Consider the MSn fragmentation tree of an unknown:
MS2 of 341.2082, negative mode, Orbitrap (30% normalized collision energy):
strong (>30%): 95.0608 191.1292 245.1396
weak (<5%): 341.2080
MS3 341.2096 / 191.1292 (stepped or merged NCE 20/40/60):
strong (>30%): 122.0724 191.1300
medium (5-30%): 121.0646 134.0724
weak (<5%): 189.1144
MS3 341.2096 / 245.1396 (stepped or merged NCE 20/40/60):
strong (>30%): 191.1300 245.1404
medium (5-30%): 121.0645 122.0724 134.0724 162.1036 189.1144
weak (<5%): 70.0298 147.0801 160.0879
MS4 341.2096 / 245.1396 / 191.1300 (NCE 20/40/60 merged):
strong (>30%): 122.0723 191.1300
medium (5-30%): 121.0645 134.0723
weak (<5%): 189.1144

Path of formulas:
C18H25N6O-, minus C8H10N2O gives C10H15N4-
C18H25N6O-, minus C5H8N2 gives C13H17N4O-, minus C3H2O gives C10H15N4-
adduct: [M-H]-
formula: C18H26N6O
name: 1-[3-(5-CYCLOPROPYL-4H-1,2,4-TRIAZOL-3-YL)PIPERIDIN-1-YL]-3-(3,5-DIMETHYL-1H-PYRAZOL-1-YL)PROPAN-1-ONE
smiles: Cc1cc(C)n(CCC(=O)N2CCCC(c3n[nH]c(C4CC4)n3)C2)n1
